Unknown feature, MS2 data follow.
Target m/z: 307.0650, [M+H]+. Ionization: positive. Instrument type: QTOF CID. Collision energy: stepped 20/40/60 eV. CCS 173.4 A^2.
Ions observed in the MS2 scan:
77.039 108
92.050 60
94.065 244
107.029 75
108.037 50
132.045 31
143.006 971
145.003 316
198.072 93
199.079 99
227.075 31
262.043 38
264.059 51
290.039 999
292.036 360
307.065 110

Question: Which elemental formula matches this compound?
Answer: C15H12ClFN2O2
Question: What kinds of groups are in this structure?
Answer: amide; benzene ring; aryl fluoride; aryl chloride
Question: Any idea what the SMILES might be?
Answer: O=C(N)c1cccc(NC(=O)Cc2c(F)cccc2Cl)c1
